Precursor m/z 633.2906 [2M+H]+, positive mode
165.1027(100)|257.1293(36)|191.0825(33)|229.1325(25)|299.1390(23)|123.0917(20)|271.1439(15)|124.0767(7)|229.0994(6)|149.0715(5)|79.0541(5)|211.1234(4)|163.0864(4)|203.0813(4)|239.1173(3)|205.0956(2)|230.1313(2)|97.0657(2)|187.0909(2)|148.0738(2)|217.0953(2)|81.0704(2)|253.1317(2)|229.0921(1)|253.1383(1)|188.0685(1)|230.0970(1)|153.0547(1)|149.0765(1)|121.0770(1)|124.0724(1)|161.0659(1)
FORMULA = C17H20N2O4
FRAGMENTS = 299.1390 C17H19N2O3+; 257.1293 C15H17N2O2+; 229.1325 C14H17N2O+; 191.0825 C10H11N2O2+; 165.1027 C9H13N2O+
SMILES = CC(=O)Nc1cc(NC(=O)C2CC=CCC2C(=O)O)ccc1C
NAME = 6-[(3-acetamido-4-methylphenyl)carbamoyl]cyclohex-3-ene-1-carboxylic acid
INSTRUMENT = Bruker timsTOF Pro 2
COLLISION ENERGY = 60 eV
CCS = 238.8
